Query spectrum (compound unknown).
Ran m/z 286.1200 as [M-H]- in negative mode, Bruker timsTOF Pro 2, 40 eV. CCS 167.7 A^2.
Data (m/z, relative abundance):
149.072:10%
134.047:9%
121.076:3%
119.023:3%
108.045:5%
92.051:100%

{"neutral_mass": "287.1270", "precursor_ion": "C15H16N3O3-", "fragments": "149.072 C8H9N2O-, 134.047 C7H6N2O-, 121.076 C7H9N2-, 108.045 C6H6NO-, 92.051 C6H6N-", "formula": "C15H17N3O3", "rdbe": "9", "groups": "carboxylic acid; amide; benzene ring; pyrazole", "name": "4-[2-(1,3,5-trimethyl-1H-pyrazol-4-yl)acetamido]benzoic acid", "smiles": "Cc1nn(C)c(C)c1CC(=O)Nc1ccc(C(=O)O)cc1"}
